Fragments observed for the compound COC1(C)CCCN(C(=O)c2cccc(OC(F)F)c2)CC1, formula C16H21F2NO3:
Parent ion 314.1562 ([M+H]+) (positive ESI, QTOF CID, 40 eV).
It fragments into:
Ion m/z        intensity [%]  annotation
--------------------------------------------
95.030         5              C6H4F+
95.086         6              C7H11+
143.031        14             C7H5F2O+
171.026        100            C8H5F2O2+
